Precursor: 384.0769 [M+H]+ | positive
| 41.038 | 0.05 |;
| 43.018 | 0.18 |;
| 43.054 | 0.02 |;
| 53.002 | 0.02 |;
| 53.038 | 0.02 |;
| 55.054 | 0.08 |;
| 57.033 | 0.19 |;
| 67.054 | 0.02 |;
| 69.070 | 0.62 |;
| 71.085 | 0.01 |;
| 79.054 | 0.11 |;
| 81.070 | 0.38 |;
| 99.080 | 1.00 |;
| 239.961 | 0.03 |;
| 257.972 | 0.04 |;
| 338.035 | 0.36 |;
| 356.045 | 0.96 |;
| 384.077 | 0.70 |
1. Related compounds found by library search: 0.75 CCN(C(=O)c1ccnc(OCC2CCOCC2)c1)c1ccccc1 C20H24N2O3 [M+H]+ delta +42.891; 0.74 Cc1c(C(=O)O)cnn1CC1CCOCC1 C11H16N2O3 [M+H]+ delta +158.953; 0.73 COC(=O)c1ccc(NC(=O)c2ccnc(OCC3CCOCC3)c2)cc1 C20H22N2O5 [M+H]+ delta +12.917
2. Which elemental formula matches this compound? C18H19Cl2NO4
3. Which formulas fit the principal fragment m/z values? 356.045 C16H16Cl2NO4+, 338.035 C16H14Cl2NO3+, 99.080 C6H11O+, 81.070 C6H9+, 69.070 C5H9+
4. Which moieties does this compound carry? ester, benzene ring, pyridine, aryl chloride
5. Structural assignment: O=c1c(C(=O)OCC)cn(CC2CCOCC2)c2cc(Cl)cc(Cl)c12
6. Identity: ethyl 5,7-dichloro-1-[(oxan-4-yl)methyl]-4-oxo-1,4-dihydroquinoline-3-carboxylate
7. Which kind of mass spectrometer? Orbitrap ID-X
8. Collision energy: merged NCE 20/30/60
